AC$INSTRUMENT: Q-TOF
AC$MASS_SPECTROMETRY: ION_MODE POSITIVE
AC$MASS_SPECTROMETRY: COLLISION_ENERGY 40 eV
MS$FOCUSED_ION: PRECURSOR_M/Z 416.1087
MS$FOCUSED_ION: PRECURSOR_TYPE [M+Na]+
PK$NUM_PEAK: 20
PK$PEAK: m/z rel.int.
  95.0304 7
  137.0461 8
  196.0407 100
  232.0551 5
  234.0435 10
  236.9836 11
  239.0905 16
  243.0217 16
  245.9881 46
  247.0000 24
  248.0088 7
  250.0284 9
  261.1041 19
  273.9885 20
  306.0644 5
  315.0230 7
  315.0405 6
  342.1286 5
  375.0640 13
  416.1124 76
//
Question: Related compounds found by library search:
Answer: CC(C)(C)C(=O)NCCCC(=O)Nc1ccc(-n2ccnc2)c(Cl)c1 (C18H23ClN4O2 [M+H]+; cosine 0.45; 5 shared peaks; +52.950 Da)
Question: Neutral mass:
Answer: 393.1181
Question: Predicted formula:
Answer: C18H23N3O3S2
Question: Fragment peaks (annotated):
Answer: 315.0230 C13H12N2NaO2S2+, 247.0000 C11H7N2OS2+, 196.0407 C7H11NNaO2S+
Question: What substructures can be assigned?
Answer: amide; thioether; thiophene; pyrimidine
Question: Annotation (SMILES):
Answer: c12c(C)c(C)sc1nc(SCC(=O)NCC1CCCO1)n(CC=C)c2=O
